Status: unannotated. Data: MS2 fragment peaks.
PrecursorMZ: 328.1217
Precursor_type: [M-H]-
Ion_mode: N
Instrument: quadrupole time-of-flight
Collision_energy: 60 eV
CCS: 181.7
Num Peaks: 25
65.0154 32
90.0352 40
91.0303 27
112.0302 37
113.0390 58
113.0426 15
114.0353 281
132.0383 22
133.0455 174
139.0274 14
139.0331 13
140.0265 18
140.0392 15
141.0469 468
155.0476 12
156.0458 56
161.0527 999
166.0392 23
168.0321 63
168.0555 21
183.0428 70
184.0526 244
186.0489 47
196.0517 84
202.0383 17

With [M-H]- as the ion type, we get M = 328.1217 + 1.0073 = 329.1290.
Mass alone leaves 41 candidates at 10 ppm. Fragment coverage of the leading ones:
C16H16FN5O2 +0.5 ppm, 100%
C11H17ClFN9 +3.1 ppm, 93%
C14H21FN3O3P -4.5 ppm, 95%
C15H21ClFN3O2 -5.0 ppm, 93%
C14H15F4N5 +8.0 ppm, 95%
Fragment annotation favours C16H16FN5O2, with a +0.5 ppm error and RDBE of 11.
Given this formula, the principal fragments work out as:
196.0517 C11H6N3O-, loss of C5H9FN2O
186.0489 C10H5FN3-, loss of C6H10N2O2
161.0527 C9H6FN2-, loss of C7H9N3O2
156.0458 C10H6NO-, loss of C6H9FN4O
Note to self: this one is Cc1noc(CCCNC(=O)c2c[nH]nc2-c2ccccc2F)n1, C16H16FN5O2.
